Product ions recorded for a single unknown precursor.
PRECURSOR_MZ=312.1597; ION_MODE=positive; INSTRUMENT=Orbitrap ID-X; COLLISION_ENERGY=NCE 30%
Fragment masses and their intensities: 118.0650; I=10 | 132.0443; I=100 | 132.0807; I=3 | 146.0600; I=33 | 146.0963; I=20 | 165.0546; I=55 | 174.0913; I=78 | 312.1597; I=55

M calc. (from [M+H]+): 312.1597 - 1.0073 = 311.1524 Da
Mass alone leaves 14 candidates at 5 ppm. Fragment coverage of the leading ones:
C19H21NO3 +0.9 ppm, 100%
C12H21N7OS -1.3 ppm, 82%
C16H22FNO4 -2.8 ppm, 100%
C14H22ClN5O +3.6 ppm, 82%
C13H22N5O2P +4.2 ppm, 82%
Candidate C19H21NO3 preferred (+0.9 ppm, RDBE 10); candidates such as C16H22FNO4 achieve the same coverage only with more heteroatom kinds.
Diagnostic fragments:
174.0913 C11H12NO+, loss of C8H10O2
165.0546 C9H9O3+, loss of C10H13N
146.0963 C10H12N+, loss of C9H10O3
146.0600 C9H8NO+, loss of C10H14O2
132.0443 C8H6NO+, loss of C11H16O2
Record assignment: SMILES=COc1ccc(C(=O)N2CCCCc3ccccc32)cc1OC; formula=C19H21NO3
